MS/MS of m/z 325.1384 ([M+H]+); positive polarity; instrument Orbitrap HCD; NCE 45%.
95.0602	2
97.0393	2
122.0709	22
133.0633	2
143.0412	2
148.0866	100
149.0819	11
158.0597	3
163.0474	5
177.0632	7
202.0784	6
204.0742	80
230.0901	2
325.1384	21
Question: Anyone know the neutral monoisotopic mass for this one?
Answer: 324.1310
Question: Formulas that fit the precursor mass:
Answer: C14H15F3N6 (+0.3 ppm), C18H25ClOS (-1.1 ppm), C11H22ClFN6S (+3.7 ppm); 22 CHNOPSFCl formulas within 5 ppm
Question: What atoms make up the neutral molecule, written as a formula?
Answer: C14H15F3N6
Question: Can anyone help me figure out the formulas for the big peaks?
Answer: 204.0742 C8H9F3N3+; 148.0866 C8H10N3+; 122.0709 C6H8N3+
Question: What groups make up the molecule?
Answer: piperazine; pyrimidine; trifluoromethyl
Question: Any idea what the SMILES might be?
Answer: Cc1nc(N2CCN(c3cnccn3)CC2)cc(C(F)(F)F)n1
